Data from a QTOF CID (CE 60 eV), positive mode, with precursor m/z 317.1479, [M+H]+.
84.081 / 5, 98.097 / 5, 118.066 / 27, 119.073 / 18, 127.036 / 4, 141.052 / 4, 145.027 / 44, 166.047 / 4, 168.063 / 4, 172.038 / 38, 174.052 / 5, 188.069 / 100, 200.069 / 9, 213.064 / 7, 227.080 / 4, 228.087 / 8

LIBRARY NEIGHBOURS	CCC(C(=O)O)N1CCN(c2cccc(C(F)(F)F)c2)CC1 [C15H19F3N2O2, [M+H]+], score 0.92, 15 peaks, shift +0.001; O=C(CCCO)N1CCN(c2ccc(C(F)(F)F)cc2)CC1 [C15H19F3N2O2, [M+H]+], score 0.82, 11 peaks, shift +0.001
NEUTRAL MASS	316.1399
FORMULA	C15H19F3N2O2
FRAGMENTS	188.069 C9H9F3N+, 172.038 C8H5F3N+, 145.027 C7H4F3+
SMILES	CCC(C(=O)O)N1CCN(c2ccc(C(F)(F)F)cc2)CC1
